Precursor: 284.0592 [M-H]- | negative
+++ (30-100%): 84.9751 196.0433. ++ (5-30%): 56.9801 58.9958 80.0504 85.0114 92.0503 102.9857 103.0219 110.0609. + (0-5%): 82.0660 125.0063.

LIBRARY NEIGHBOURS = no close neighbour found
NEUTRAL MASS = 285.0671
FORMULA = C12H15NO5S
CLASS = Amino acids, peptides, and analogues
NAME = faropenem
SMILES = C1CCC(C2=C(C(=O)O)N3C(=O)C(C(C)O)C3S2)O1
INSTRUMENT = Orbitrap ID-X, MSn scans merged into one pseudo-MS2
COLLISION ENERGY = NCE 15/20/40/60 merged
